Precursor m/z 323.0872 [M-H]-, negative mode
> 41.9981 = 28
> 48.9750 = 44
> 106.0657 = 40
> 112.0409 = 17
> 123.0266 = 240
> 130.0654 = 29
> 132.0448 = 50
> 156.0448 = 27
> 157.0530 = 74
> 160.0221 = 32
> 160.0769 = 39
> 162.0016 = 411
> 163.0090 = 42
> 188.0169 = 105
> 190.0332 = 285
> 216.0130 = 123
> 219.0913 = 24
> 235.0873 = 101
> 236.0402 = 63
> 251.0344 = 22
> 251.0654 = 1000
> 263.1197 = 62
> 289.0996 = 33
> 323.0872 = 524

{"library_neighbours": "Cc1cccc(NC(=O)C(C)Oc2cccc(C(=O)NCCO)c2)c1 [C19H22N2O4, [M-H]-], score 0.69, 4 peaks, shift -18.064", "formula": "C18H16N2O2S", "name": "2,4'-dioxo-3'-(4-methylphenyl)-spiro[indoline-3,2'-[1,3]-thiazinane]", "smiles": "Cc1ccc(N2C(=O)CCSC23C(=O)Nc2ccccc23)cc1", "instrument": "Orbitrap ID-X", "collision_energy": "merged NCE 20/30/60"}
